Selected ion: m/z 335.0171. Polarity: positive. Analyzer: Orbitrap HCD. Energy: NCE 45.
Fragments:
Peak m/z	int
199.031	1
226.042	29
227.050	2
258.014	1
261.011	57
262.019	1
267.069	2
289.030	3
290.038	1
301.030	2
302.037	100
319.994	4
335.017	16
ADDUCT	[M+H]+
NEUTRAL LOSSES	CH3 (a methyl radical) to 319.994
FORMULA	C16H12Cl2N2S
GROUPS	aniline nitrogen; benzene ring; aryl chloride
SMILES	CN1C(=S)CN=C(c2ccccc2Cl)c2cc(Cl)ccc21
